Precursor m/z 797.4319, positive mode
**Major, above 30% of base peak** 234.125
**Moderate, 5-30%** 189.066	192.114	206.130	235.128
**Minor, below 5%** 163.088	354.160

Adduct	[2M+H]+
Formula	C22H27FN4O2
Groups	amide; lactam; benzene ring; pyrazole; aryl fluoride
Smiles	CCN1C(=O)CCC(C(=O)N2CCc3cc(F)cc(C)c3C2)C1c1cnn(C)c1
Instrument	Bruker timsTOF Pro 2
Collision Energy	60 eV
Ccs	289.0
